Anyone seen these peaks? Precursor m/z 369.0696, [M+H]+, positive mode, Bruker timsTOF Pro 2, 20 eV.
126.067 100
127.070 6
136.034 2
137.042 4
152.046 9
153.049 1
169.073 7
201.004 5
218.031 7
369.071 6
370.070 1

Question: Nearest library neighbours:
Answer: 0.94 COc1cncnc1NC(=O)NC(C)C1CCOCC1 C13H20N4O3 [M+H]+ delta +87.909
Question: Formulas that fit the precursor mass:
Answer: C14H16N4O4S2 (+2.8 ppm), C10H21FO9S2 (+3.3 ppm), C10H18ClN6O3PS (+9.8 ppm); 177 CHNOPSFCl formulas within 10 ppm
Question: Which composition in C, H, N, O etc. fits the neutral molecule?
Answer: C14H16N4O4S2
Question: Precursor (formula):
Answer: C14H17N4O4S2+
Question: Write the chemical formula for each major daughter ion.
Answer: 218.031 C8H12NO2S2+; 201.004 C8H9O2S2+; 169.073 C6H9N4O2+; 152.046 C6H6N3O2+; 137.042 C8H9S+; 126.067 C5H8N3O+
Question: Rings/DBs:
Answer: 9
Question: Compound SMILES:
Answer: CC1CC(NC(=O)Nc2nccn(C)c2=O)c2ccsc2S1(=O)=O
